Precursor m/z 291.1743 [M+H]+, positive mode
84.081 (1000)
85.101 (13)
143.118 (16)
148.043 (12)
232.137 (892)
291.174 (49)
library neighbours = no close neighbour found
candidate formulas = C13H26N2O3S (+2.1 ppm), C8H21F3N6O2 (-2.7 ppm), C14H27O4P (+8.0 ppm), C13H23FN2O4 (+9.8 ppm); 14 CHNOPSFCl formulas within 10 ppm
formula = C13H26N2O3S
diagnostic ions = 84.081 = tetrahydropyridinium (piperidine type)
rdbe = 2
smiles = CNC(=O)C1CCCCN1S(=O)(=O)CCC(C)(C)C
instrument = Bruker timsTOF Pro 2
collision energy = stepped 20/40/60 eV
ccs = 170.3
